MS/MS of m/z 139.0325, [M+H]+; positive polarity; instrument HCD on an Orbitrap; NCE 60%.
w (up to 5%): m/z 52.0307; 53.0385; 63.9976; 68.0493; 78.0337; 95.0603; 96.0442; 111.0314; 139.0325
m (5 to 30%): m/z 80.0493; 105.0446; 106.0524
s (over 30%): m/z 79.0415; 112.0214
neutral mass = 138.0252
formula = C6H6N2S
class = Organoheterocyclic compounds / Pyridines and derivatives
groups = pyridine
smiles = c1(C(N)=S)ccncc1
name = Thioisonicotinamide
